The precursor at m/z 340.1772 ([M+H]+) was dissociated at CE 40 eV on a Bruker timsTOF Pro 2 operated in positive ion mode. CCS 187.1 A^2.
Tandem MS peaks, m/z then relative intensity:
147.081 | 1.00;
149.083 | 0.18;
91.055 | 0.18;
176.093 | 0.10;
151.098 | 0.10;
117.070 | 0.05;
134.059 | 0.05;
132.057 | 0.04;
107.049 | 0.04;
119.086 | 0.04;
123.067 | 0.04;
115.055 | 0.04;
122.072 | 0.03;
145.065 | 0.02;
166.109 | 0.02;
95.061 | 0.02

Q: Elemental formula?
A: C18H21N5O2
Q: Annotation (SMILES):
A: CCc1nn(C)c2[nH]nc(NC(=O)C3CCc4ccc(OC)cc43)c12
Q: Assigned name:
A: N-{4-ethyl-6-methyl-1H,6H-[1,2]diazolo[3,4-c]pyrazol-3-yl}-6-methoxy-2,3-dihydro-1H-indene-1-carboxamide
